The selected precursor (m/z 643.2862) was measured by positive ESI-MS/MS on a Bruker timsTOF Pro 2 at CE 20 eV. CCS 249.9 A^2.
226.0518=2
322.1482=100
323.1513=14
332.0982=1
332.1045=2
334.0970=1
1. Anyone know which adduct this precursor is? [2M+H]+
2. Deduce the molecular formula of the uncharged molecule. C17H23NO3S
3. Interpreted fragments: 322.1482 C17H24NO3S+
4. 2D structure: CCC1(CNC(=O)C2Cc3cc(C)ccc3S2(=O)=O)CCC1
5. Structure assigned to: N-[(1-ethylcyclobutyl)methyl]-5-methyl-1,1-dioxo-2,3-dihydro-1lambda6-benzothiophene-2-carboxamide
